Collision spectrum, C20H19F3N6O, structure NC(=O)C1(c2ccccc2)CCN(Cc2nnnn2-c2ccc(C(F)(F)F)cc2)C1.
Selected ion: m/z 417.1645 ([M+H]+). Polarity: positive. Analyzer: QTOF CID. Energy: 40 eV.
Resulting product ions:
up to 5%	186.092 [C12H12NO+], 129.070 [C10H9+]
5 to 30%	174.092 [C11H12NO+], 158.097
over 30%	203.119 [C12H15N2O+], 146.097
CCS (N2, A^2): 200.7
